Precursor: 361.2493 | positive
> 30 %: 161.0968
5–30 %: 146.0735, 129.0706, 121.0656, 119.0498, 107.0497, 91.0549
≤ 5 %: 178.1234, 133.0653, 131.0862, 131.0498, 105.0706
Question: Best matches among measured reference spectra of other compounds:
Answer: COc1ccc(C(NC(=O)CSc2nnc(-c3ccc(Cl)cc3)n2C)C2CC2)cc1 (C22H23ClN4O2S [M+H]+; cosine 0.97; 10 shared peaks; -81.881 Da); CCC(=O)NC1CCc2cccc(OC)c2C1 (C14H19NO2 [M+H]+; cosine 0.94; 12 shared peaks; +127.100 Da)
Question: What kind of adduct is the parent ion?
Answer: [M+H]+
Question: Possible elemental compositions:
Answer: C21H32N2O3 (+2.0 ppm), C20H37ClO3 (-3.1 ppm), C18H36N2O3S (-7.3 ppm), C18H33F5O (-8.7 ppm), C26H32O (-9.1 ppm); 21 CHNOPSFCl formulas within 10 ppm
Question: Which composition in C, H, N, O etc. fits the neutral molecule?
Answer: C21H32N2O3
Question: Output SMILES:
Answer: COc1ccc(C(NC(=O)NC2CCC(OC(C)C)CC2)C2CC2)cc1
Question: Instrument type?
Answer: Bruker timsTOF Pro 2
Question: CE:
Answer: 40 eV
Question: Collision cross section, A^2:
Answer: 194.3
